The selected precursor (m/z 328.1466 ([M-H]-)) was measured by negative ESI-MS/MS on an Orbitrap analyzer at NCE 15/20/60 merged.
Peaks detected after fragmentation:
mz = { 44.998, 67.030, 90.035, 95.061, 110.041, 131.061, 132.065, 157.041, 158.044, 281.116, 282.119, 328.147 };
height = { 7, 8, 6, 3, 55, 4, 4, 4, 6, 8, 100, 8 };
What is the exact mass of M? 329.1540. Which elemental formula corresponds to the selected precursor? C18H19FN3O2-. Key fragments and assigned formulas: 282.119 C17H15FN2O-; 281.116 C16H15N3O2-; 110.041 C6H5FN-; 90.035 C6H4N-; 67.030 C3H3N2-. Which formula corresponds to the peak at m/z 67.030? C3H3N2-. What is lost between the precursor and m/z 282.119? CH4NO. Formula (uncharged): C18H20FN3O2. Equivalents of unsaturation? 10. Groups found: methoxy; aniline nitrogen; urea; benzene ring; pyrrolidine; aryl fluoride. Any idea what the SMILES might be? COc1ccccc1N1CCC(NC(=O)Nc2cccc(F)c2)C1.
